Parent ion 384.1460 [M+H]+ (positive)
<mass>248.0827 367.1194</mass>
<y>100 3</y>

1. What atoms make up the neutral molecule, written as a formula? C22H17N5O2
2. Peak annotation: 248.0827 C15H10N3O+
3. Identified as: N-(4-carbamoylphenyl)-1-phenyl-3-(pyridin-3-yl)-1H-pyrazole-4-carboxamide
4. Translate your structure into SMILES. O=C(Nc1ccc(C(N)=O)cc1)c1cn(-c2ccccc2)nc1-c1cccnc1
5. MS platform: Bruker timsTOF Pro 2
6. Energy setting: 40 eV
7. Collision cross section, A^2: 193.3
